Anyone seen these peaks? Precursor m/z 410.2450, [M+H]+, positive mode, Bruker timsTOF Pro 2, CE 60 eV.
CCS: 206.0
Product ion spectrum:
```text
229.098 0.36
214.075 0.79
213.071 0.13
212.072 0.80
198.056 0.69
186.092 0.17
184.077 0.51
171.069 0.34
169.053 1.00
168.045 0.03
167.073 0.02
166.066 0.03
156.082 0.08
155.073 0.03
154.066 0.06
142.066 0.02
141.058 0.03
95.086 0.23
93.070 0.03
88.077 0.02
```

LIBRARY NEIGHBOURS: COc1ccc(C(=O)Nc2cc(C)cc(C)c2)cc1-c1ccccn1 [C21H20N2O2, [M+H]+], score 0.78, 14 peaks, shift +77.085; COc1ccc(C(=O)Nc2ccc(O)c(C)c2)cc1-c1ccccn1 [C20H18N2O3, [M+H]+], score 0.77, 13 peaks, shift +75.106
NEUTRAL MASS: 409.2365
FORMULA: C24H31N3O3
FRAGMENTS: 214.075 C12H10N2O2+, 212.072 C13H10NO2+, 169.053 C11H7NO+
RDBE: 11
SMILES: COc1ccc(C(=O)NC(C)C2(N3CCOCC3)CCCC2)cc1-c1ccccn1
NAME: 4-methoxy-N-{1-[1-(morpholin-4-yl)cyclopentyl]ethyl}-3-(pyridin-2-yl)benzamide
